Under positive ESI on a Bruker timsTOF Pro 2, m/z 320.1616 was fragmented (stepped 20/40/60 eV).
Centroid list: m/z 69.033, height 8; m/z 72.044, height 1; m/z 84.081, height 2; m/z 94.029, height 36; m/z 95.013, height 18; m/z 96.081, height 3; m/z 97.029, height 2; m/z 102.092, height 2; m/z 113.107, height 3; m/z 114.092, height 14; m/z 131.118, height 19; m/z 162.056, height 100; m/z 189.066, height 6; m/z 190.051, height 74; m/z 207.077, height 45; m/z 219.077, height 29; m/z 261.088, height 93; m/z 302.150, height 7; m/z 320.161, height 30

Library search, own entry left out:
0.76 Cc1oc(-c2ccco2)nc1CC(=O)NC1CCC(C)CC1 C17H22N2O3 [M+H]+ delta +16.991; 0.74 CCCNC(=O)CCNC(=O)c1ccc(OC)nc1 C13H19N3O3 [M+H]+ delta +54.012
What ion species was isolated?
[M+H]+
Formula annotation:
C16H21N3O4
double_bond_equivalents:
8
Candidate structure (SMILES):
CCCNC(=O)CCNC(=O)Cc1nc(-c2ccco2)oc1C
